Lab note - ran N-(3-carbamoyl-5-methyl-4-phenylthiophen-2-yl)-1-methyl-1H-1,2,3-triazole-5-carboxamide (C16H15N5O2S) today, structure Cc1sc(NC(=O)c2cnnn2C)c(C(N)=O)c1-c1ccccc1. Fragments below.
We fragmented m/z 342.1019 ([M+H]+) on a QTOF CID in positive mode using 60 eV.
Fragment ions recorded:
moz 171.0267; abundance 100; ann C11H7S+
moz 186.0373; abundance 51; ann C11H8NS+
moz 187.0209; abundance 45; ann C11H7OS+
moz 85.9700; abundance 40
moz 154.0652; abundance 32
moz 115.0540; abundance 26
moz 159.0267; abundance 25
moz 127.0546; abundance 24
Ion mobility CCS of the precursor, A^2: 262.0
